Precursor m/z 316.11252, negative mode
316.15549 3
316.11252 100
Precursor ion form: [M-H]-
MolecularFormula: C16H19N3O2S
Instrument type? Orbitrap ID-X
Energy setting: NCE 20%
